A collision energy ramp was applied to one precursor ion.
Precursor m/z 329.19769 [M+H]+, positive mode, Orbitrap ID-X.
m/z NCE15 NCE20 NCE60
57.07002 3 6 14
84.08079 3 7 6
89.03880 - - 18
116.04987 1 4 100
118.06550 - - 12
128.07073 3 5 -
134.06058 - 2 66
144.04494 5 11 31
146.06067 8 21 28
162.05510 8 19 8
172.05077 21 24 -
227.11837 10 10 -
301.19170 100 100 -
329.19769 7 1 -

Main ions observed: 172.05077 C9H6N3O+; 146.06067 C9H8NO+; 144.04494 C9H6NO+; 134.06058 C8H8NO+; 118.06550 C8H8N+; 116.04987 C8H6N+; 89.03880 C7H5+; 57.07002 C4H9+. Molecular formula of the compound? C18H24N4O2. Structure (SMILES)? CC(C)COC1CCN(C(=O)c2ccccc2-n2ccnn2)CC1.
